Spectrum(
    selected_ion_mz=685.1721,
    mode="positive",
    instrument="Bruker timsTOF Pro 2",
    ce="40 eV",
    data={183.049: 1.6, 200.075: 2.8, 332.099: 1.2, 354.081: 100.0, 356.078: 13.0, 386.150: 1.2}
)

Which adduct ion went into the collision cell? [2M+Na]+
Give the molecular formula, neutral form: C14H21NO4S2
Functional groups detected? sulfone, sulfonamide, benzene ring
Best-matching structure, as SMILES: CCCc1ccc(S(=O)(=O)NC2(C)CCS(=O)(=O)C2)cc1
Name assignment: N-(3-methyl-1,1-dioxo-1lambda6-thiolan-3-yl)-4-propylbenzene-1-sulfonamide
